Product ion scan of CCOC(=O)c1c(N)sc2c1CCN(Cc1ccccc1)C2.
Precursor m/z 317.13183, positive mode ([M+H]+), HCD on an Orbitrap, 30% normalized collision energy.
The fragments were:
Abundant (> 30 %): [91.05386, 120.08045, 198.05838]
Less abundant (5–30 %): [170.02704]
Low abundance (≤ 5 %): [152.01649]
